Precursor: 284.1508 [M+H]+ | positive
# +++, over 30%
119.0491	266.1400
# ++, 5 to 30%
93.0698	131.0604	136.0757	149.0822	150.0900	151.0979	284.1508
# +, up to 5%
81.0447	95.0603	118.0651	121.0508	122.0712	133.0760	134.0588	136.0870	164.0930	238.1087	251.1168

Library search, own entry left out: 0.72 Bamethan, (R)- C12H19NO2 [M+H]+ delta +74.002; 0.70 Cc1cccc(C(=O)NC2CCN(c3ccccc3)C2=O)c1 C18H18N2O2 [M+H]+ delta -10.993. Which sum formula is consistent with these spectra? C15H17N5O. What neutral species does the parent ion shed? H2O (water) to 266.1400. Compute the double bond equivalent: 10. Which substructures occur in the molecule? amide, benzene ring, pyrazole. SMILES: CCc1nn(C)c2n[nH]c(NC(=O)c3ccc(C)cc3)c12. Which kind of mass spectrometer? Orbitrap ID-X. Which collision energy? NCE 30%.
